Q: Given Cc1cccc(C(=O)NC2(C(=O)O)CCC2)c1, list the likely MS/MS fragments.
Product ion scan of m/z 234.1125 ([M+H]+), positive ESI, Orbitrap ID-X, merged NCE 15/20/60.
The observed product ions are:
abundant (> 30 %) at m/z 91.054 [C7H7+]; 119.049 [C8H7O+].
less abundant (5–30 %) at m/z 65.038 [C5H5+]; 70.065 [C4H8N+]; 109.064; 188.107 [C12H14NO+]; 234.112 [C13H16NO3+].
low abundance (≤ 5 %) at m/z 216.102 [C13H14NO2+].
